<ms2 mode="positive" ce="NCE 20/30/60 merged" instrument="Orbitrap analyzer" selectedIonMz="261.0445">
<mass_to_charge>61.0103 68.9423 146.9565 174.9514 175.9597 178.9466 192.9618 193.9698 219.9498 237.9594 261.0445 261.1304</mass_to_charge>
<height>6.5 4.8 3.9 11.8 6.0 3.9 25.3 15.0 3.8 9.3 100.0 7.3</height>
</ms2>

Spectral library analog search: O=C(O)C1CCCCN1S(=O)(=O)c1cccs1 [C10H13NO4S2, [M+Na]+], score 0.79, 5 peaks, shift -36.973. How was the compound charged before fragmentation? [M+Na]+. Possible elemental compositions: C11H8F2N2O2 (-0.4 ppm), C16H11Cl (+1.5 ppm), C14H7FN2O (+4.4 ppm), C7H15N2O3PS (+5.0 ppm); 10 CHNOPSFCl formulas within 5 ppm. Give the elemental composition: C11H8F2N2O2.
